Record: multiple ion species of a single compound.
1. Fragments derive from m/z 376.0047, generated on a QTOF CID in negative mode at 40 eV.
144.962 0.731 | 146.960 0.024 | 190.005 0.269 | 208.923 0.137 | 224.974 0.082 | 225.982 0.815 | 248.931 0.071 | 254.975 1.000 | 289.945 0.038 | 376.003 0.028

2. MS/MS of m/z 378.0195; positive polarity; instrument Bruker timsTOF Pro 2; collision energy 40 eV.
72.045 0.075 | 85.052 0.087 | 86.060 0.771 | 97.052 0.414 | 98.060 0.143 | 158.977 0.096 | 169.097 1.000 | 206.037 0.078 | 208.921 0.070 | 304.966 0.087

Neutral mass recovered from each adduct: 377.0120 from 376.0047 as [M-H]-; 377.0122 from 378.0195 as [M+H]+.
FORMULA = C12H13Cl2N5O3S
FRAGMENTS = from the [M+H]+ precursor, 304.966 C9H7Cl2N4O2S+, 97.052 C3H5N4+, 86.060 C4H8NO+, 85.052 C2H5N4+, 72.045 C3H6NO+
SMILES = c1c(Cl)ccc(Cl)c1S(=O)(=O)Nc1ncn(CC(=O)N(C)C)n1
